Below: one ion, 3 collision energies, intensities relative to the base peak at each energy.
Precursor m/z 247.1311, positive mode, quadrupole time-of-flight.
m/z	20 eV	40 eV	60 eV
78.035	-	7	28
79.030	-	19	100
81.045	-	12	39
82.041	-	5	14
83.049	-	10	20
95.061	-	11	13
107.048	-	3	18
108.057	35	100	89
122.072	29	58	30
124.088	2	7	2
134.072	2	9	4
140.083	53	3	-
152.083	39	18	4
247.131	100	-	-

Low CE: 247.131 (C11H15N6O+) most intense. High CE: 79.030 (C4H3N2+) most intense.
Q: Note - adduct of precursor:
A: [M+H]+
Q: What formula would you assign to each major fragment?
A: 152.083 C7H10N3O+; 140.083 C6H10N3O+; 122.072 C6H8N3+; 108.057 C5H6N3+; 83.049 C5H7O+; 82.041 C3H4N3+; 81.045 C4H5N2+; 79.030 C4H3N2+
Q: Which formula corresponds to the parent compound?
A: C11H14N6O
Q: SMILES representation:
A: c1cnc(NCC2CCOC2c2ncn[nH]2)cn1
